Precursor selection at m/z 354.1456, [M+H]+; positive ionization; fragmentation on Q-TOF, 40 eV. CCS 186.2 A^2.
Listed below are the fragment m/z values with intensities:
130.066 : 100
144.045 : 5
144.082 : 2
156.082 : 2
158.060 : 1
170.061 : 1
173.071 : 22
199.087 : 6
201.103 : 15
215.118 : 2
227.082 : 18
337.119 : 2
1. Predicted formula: C19H19N3O4
2. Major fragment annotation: 227.082 C13H11N2O2+; 173.071 C10H9N2O+; 130.066 C9H8N+
3. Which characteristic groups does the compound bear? amide, benzene ring, indole, morpholine, furan
4. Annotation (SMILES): NC(=O)c1cn(CC(=O)N2CCOCC2c2ccco2)c2ccccc12
